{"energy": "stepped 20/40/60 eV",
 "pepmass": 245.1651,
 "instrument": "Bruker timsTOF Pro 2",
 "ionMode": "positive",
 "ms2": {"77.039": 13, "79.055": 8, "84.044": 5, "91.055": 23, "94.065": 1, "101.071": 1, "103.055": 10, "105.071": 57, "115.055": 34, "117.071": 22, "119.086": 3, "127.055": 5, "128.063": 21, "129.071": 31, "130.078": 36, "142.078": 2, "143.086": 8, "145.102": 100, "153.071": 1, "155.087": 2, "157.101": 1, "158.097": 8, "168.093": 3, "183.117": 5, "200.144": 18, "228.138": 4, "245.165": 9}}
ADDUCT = [M+H]+
FORMULA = C15H20N2O
SMILES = Cc1ccccc1C1CC(NC2(C(N)=O)CC2)C1
